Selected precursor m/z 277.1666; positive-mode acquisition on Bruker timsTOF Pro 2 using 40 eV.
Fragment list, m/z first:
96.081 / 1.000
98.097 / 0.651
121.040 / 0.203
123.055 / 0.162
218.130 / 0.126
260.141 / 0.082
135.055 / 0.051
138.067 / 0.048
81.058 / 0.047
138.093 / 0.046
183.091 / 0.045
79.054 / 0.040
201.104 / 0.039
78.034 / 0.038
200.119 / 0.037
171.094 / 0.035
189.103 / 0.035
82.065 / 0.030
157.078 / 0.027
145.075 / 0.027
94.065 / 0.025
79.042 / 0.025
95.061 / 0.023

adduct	[M+H]+
candidate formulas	C11H21FN4O3 (-1.6 ppm), C14H20N4O2 (+2.5 ppm), C14H28OS2 (+4.2 ppm), C9H20F4N4O (+7.2 ppm); 9 CHNOPSFCl formulas within 10 ppm
formula	C14H20N4O2
precursor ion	C14H21N4O2+
fragments	218.130 C12H16N3O+, 123.055 C6H7N2O+, 121.040 C6H5N2O+, 98.097 C6H12N+, 96.081 C6H10N+
smiles	CC(=O)N1CCC(CNc2ccncc2C(N)=O)CC1
name	4-{[(1-acetylpiperidin-4-yl)methyl]amino}pyridine-3-carboxamide
